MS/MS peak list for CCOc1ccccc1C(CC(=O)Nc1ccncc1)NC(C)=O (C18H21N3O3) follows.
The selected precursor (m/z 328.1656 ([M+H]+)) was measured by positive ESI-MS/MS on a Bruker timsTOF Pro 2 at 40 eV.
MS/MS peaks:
[95.061 = 100 / 103.055 = 5 / 121.040 = 39 / 122.061 = 4 / 133.065 = 3 / 147.045 = 44 / 150.092 = 62 / 192.103 = 8]
CCS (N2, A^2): 183.4
